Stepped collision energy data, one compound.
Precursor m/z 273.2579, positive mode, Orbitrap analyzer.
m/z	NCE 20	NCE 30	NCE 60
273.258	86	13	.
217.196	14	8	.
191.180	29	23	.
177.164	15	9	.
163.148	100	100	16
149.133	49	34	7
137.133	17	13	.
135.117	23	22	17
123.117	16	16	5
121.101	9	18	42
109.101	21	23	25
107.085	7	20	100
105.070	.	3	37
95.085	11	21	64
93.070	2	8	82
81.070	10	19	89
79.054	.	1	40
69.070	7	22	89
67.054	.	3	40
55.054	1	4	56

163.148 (C12H19+) rules the low-energy spectrum, and 107.085 (C8H11+) rules the high-energy one.
ADDUCT: [M+H-2H2O]+
FRAGMENTS: 217.196 C16H25+, 191.180 C14H23+, 177.164 C13H21+, 163.148 C12H19+, 149.133 C11H17+, 137.133 C10H17+, 135.117 C10H15+, 123.117 C9H15+
FORMULA: C20H36O2
NAME: Sclareol
SMILES: C=CC(C)(O)CCC1C(C)(O)CCC2C(C)(C)CCCC21C
